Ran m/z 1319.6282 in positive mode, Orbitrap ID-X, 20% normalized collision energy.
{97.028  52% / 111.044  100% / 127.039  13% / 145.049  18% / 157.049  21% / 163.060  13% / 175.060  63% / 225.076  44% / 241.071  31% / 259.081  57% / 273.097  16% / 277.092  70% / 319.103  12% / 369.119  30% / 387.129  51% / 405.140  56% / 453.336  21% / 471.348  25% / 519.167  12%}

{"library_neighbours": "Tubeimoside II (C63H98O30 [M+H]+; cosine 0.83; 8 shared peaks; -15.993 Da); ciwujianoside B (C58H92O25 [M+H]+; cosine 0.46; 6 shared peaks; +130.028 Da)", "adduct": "[M+H]+", "formula": "C63H98O29", "class": "Lipids and lipid-like molecules > Prenol lipids", "np_class": "Terpenoids > Triterpenoids > Oleanane triterpenoids", "smiles": "CC1OC(OC2C(OC(=O)C34C=CC5(C)C(=CCC6C7(C)CC(O)C(OC8OC(CO)C(O)C(O)C8OC8OCC(OC(=O)CC(C)(O)CC(=O)O)C(O)C8O)C(C)(C)C7CCC65C)C3CC(C)(C)CC4)OCC(O)C2OC2OCC(O)C(O)C2O)C(O)C(O)C1O", "name": "Tubeimoside 1", "reported_from": "Bolbostemma paniculatum"}
